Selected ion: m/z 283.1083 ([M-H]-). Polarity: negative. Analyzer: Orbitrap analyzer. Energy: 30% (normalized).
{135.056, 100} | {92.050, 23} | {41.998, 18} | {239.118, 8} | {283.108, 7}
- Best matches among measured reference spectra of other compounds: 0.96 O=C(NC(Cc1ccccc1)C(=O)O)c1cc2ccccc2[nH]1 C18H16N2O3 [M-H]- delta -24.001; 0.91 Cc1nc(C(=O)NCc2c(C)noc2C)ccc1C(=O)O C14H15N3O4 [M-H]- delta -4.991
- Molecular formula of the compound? C16H16N2O3
- Which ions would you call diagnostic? 41.998 = cyanate
- Output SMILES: Cc1cccc(C(=O)NCCc2ccc(C(=O)O)cc2)n1
